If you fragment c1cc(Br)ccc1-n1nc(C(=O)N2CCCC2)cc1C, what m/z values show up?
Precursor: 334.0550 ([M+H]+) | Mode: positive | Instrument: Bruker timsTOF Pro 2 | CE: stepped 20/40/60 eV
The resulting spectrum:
| m/z | rel. int. | ion |
|---|---|---|
| 88.031 | 37 |  |
| 98.060 | 237 | C5H8NO+ |
| 115.042 | 135 |  |
| 117.057 | 30 |  |
| 129.058 | 52 |  |
| 143.037 | 86 |  |
| 155.061 | 46 | C10H7N2+ |
| 156.068 | 72 | C10H8N2+ |
| 183.056 | 89 | C11H7N2O+ |
| 184.063 | 681 | C11H8N2O+ |
| 262.981 | 76 | C11H8BrN2O+ |
| 334.055 | 999 | C15H17BrN3O+ |
